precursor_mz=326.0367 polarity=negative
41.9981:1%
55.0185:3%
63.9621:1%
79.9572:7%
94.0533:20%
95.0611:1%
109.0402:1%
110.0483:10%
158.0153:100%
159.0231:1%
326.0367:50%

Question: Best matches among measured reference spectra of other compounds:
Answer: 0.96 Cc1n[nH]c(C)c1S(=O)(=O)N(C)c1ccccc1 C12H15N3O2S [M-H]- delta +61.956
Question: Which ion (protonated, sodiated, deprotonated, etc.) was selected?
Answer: [M-H]-
Question: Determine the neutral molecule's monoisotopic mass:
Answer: 327.0444
Question: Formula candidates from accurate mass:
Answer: C13H14ClN3O3S (-1.4 ppm), C10H8F2N7O2P (-1.6 ppm), C12H11F2N5S2 (+4.8 ppm); 50 CHNOPSFCl formulas within 5 ppm
Question: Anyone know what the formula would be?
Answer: C13H14ClN3O3S
Question: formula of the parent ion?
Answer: C13H13ClN3O3S-
Question: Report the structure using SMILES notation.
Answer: c1(C)[nH]nc(C)c1S(=O)(=O)N1CCOc2ccc(Cl)cc21
Question: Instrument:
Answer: Orbitrap ID-X
Question: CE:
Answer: merged NCE 20/30/60
